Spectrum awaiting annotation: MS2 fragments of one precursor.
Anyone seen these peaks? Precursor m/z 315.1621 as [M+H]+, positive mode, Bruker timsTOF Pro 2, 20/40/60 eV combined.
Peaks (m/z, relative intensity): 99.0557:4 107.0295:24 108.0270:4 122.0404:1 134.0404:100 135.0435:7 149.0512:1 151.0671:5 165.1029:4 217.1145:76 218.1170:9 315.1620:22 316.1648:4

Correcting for [M+H]+, the parent compound comes out at 315.1621 - 1.0073 = 314.1548 Da.
Neutral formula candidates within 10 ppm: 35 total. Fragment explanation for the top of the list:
C11H27ClN4O2S +1.6 ppm, 80%
C17H19FN4O +1.7 ppm, 97%
C10H27N4O3PS +2.1 ppm, 79%
C10H16F2N10 +6.6 ppm, 87%
C12H22N6O2S +7.4 ppm, 87%
C17H19FN4O explains the most fragment signal, so it is taken as the formula (+1.7 ppm, 10 rings plus double bonds).
Interpretation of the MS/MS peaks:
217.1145 C13H14FN2+, loss of C4H6N2O
151.0671 C8H8FN2+, loss of C9H12N2O
134.0404 C8H5FN+, loss of C9H15N3O
107.0295 C7H4F+, loss of C10H16N4O
99.0557 C4H7N2O+, loss of C13H13FN2
Best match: Cn1cc(OC2CCCC2NCc2ccc(C#N)c(F)c2)cn1 [C17H19FN4O]
